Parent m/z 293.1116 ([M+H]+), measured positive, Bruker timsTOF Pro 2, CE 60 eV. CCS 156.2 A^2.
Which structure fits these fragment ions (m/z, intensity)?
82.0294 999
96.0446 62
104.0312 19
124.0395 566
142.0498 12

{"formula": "C12H15F3N2O3", "smiles": "Cc1nc(C(=O)N2CCCC(O)(C(F)(F)F)C2)c(C)o1", "name": "1-(2,5-dimethyl-1,3-oxazole-4-carbonyl)-3-(trifluoromethyl)piperidin-3-ol"}
